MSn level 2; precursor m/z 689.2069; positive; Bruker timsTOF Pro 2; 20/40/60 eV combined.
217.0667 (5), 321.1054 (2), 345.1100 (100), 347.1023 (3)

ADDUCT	[2M+H]+
FORMULA	C15H18F2N2O3S
SMILES	O=S(=O)(c1cc(F)c(C)cc1F)N(C)C1CCN(CC=C)C1=O
